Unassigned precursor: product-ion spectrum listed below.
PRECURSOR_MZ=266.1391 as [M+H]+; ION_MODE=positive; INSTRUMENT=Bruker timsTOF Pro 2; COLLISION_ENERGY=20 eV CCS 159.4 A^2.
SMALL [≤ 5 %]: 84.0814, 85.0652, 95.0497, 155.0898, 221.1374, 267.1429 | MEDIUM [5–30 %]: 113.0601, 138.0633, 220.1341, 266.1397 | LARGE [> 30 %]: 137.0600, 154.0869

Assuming [M+H]+, what neutral mass results? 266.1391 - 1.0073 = 265.1318 Da.
Of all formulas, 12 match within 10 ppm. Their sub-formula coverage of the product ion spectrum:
C14H19NO4 +1.6 ppm, 94%
C8H20N5O3P +5.5 ppm, 40%
C7H16FN7O3 +7.4 ppm, 88%
In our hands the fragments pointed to C14H19NO4: +1.6 ppm, RDBE 6.
Fragment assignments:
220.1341 C13H18NO2+, loss of formic acid (or H2O + CO) (CH2O2)
154.0869 C8H12NO2+, loss of C6H8O2
137.0600 C8H9O2+, loss of C6H11NO2
113.0601 C6H9O2+, loss of C8H11NO2
Suggested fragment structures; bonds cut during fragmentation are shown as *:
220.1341 *C(C)(NC(=O)c1oc(CC)cc1C)C1CC1
154.0869 *NC(=O)c1oc(CC)cc1C
137.0600 *C(=O)c1oc(CC)cc1C
113.0601 *C(C)(C(=O)O)C1CC1
So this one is 2-cyclopropyl-2-[(5-ethyl-3-methylfuran-2-yl)formamido]propanoic acid, C14H19NO4, with SMILES CCc1cc(C)c(C(=O)NC(C)(C(=O)O)C2CC2)o1.
Spatial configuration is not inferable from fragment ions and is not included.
